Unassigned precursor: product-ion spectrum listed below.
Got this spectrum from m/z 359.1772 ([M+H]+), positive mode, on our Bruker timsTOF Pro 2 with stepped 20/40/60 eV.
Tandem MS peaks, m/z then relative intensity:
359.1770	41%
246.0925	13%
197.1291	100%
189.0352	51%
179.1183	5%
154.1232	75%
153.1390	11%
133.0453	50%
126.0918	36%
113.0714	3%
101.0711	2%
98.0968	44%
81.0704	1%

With [M+H]+ as the ion type, we get M = 359.1772 - 1.0073 = 358.1699.
Formula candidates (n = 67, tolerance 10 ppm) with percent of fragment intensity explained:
C17H24F2N2O4 -1.4 ppm, 84%
C20H23FN2O3 +1.8 ppm, 97%
C10H21F3N8O3 +2.9 ppm, 86%
C14H24FN6O2P +4.7 ppm, 87%
C23H22N2O2 +5.0 ppm, 74%
Final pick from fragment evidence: C20H23FN2O3, at +1.8 ppm, RDBE 10.
Fragment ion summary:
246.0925 C14H13FNO2+, loss of C6H11NO
189.0352 C11H6FO2+, loss of C9H18N2O
179.1183 C10H15N2O+, loss of C10H9FO2
154.1232 C9H16NO+, loss of C11H8FNO2
153.1390 C9H17N2+, loss of C11H7FO3
133.0453 C9H6F+, loss of C11H18N2O3
126.0918 C7H12NO+, loss of C13H12FNO2
113.0714 C5H9N2O+, loss of C15H15FO2
98.0968 C6H12N+, loss of C14H12FNO3
Taken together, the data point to 5-(4-fluorophenyl)-N-[3-(2-oxoazepan-1-yl)propyl]furan-2-carboxamide (C20H23FN2O3; O=C(NCCCN1CCCCCC1=O)c1ccc(-c2ccc(F)cc2)o1).
